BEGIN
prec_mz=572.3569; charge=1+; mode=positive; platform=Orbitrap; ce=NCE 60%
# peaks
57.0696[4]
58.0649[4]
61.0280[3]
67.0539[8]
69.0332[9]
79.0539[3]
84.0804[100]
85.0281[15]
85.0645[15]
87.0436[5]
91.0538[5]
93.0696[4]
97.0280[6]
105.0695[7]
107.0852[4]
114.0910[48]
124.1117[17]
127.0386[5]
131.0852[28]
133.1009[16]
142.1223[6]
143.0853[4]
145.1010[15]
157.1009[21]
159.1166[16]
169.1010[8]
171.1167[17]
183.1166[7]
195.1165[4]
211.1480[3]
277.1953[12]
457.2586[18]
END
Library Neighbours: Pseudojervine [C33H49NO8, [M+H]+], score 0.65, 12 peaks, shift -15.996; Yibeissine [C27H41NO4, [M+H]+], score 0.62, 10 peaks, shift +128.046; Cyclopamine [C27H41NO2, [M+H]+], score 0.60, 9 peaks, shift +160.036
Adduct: [M+H]+
Formula: C33H49NO7
Fragments: 457.2586 C27H37O6+; 171.1167 C13H15+; 159.1166 C12H15+; 157.1009 C12H13+; 131.0852 C10H11+; 124.1117 C8H14N+; 114.0910 C6H12NO+; 84.0804 C5H10N+
Class: Benzenoids > Fluorenes
Smiles: Cc1c(C(C)C2NCC(C)CC2O)ccc2c1CC1C2CC=C2CC(OC3OC(CO)C(O)C(O)C3O)CCC21C
Name: Veratrosine
Reported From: Veratrum dahuricum, Veratrum viride, among others
